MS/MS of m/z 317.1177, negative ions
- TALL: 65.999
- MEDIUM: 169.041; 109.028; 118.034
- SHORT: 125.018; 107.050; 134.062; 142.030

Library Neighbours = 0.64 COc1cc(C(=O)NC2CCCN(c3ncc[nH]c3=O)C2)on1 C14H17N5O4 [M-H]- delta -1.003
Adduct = [M-H]-
Formula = C16H19ClN4O
Fragments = 107.050 C7H7O-
Groups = amide, benzene ring, aryl chloride
Smiles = Cc1n[nH]nc1C(=O)N(Cc1ccccc1Cl)C1CCCC1
Instrument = Bruker timsTOF Pro 2
Collision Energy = 60 eV
Ccs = 180.5
